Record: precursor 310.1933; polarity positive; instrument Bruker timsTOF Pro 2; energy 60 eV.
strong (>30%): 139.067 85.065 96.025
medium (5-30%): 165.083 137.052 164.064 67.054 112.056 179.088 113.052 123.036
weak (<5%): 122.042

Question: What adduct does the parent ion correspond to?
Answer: [M+H]+
Question: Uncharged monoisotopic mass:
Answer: 309.1853
Question: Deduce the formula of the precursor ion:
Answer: C16H25FN3O2+
Question: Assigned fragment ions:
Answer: 165.083 C9H10FN2+; 164.064 C8H7FN3+; 139.067 C7H8FN2+; 137.052 C7H6FN2+; 113.052 C5H6FN2+; 96.025 C5H3FN+; 85.065 C5H9O+; 67.054 C5H7+
Question: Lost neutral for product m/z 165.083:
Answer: C7H15NO2
Question: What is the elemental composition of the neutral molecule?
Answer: C16H24FN3O2
Question: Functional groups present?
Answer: tertiary amine, aniline nitrogen, pyridine, piperazine, aryl fluoride
Question: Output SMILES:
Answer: Fc1ccc(N2CCN(CCOC3CCCCO3)CC2)nc1
